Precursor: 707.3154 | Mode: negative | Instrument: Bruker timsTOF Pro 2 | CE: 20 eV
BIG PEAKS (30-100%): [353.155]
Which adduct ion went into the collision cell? [2M-H]-
Monoisotopic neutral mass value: 354.1613
Which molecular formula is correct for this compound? C17H26N2O4S
Ion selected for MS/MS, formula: C34H51N4O8S2-
